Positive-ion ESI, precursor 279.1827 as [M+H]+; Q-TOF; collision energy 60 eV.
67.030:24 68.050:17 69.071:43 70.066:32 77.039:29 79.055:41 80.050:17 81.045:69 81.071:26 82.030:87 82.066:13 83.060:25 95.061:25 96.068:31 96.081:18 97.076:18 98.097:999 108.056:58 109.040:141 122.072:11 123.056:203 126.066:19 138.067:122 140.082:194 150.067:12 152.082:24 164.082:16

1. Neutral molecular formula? C14H22N4O2
2. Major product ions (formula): 140.082 C6H10N3O+; 123.056 C6H7N2O+; 98.097 C6H12N+
3. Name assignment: 1-(4-{[(2-methoxy-6-methylpyrimidin-4-yl)amino]methyl}piperidin-1-yl)ethan-1-one
4. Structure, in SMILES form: COc1nc(C)cc(NCC2CCN(C(C)=O)CC2)n1
